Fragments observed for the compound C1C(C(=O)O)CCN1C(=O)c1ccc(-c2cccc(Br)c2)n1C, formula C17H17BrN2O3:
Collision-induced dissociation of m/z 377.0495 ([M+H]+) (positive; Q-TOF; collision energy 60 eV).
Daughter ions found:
{114.047, 7}
{115.054, 4}
{154.065, 9} [C11H8N+]
{155.073, 8} [C11H9N+]
{182.061, 5} [C12H8NO+]
{183.068, 4} [C12H9NO+]
{192.966, 100}
{261.988, 26} [C12H9BrNO+]
